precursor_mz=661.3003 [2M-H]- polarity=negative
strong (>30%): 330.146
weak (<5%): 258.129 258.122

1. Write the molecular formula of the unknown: C17H21N3O4
2. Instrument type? Bruker timsTOF Pro 2
3. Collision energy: 20 eV
4. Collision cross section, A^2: 248.9
